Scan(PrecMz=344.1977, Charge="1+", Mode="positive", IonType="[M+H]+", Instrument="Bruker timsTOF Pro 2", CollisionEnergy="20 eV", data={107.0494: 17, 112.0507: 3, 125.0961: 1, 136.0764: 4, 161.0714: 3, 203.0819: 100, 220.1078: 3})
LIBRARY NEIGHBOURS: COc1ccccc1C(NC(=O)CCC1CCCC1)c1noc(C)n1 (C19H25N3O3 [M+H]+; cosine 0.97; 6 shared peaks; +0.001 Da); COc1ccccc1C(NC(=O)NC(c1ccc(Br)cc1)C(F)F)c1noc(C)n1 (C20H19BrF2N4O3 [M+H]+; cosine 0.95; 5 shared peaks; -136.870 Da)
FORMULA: C19H25N3O3
FRAGMENTS: 203.0819 C11H11N2O2+, 161.0714 C9H9N2O+, 136.0764 C8H10NO+, 112.0507 C4H6N3O+, 107.0494 C7H7O+
SMILES: COc1ccccc1C(NC(=O)CC1CCCCC1)c1noc(C)n1
